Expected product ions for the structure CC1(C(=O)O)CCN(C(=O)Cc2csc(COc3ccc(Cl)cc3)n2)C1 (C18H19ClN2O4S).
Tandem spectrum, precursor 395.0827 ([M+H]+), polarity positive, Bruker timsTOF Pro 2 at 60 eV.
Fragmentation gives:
mass = 67.042 68.050 70.995 82.065 84.003 84.081 110.006 111.014 112.076 113.029 128.071 130.087 139.009 157.020 268.088
I = 2 2 3 18 4 84 36 100 38 3 8 22 12 4 2
ann = [C4H5N+] [C4H6N+] - [C5H8N+] - [C5H10N+] [C5H4NS+] [C5H5NS+] [C6H10NO+] - [C6H10NO2+] [C6H12NO2+] - - -
